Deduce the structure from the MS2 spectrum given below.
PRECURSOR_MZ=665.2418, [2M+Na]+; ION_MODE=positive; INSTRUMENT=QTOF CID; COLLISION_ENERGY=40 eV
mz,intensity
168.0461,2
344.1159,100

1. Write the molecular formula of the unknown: C14H19N5O2S
2. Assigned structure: COc1ccc(-n2cnnc2SCC(=O)N(C)C(C)C)cn1
